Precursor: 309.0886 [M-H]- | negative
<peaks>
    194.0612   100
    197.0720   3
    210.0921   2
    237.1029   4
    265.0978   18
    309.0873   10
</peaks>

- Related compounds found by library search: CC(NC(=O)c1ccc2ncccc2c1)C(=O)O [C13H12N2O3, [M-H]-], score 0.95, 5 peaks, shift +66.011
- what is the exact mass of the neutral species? 310.0954
- Formula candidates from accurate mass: C17H14N2O4 (+1.7 ppm), C10H16F6N2S (+6.6 ppm), C17H15ClN4 (-8.5 ppm), C10H19N2O7P (+9.3 ppm); 58 CHNOPSFCl formulas within 10 ppm
- Which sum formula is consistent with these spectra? C17H14N2O4
- Fragment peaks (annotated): 265.0978 C16H13N2O2-, 237.1029 C15H13N2O-, 194.0612 C13H8NO-
- Characteristic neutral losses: CO2 (carbon dioxide) to 265.0978
- Best-matching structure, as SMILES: CC(NC(=O)c1cc(-c2ccco2)nc2ccccc12)C(=O)O
- Instrument: Bruker timsTOF Pro 2
- Energy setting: 20 eV
- Collision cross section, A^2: 255.4
